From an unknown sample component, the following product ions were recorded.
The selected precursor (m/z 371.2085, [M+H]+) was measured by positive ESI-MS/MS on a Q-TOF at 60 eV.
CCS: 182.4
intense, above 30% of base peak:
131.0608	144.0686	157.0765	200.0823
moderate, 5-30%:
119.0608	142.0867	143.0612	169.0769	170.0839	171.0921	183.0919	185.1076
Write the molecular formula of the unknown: C20H26N4O3
Write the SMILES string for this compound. COC(=O)N1CCCC(C(=O)N2CCC(c3c[nH]c4ncccc34)CC2)C1
